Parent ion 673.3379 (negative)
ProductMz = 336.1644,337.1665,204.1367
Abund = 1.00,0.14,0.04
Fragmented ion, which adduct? [2M-H]-. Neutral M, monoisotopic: 337.1712. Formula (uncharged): C18H27NO3S. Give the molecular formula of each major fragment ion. 336.1644 C18H26NO3S-. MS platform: Bruker timsTOF Pro 2. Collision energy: 20/40/60 eV combined. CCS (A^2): 255.7.
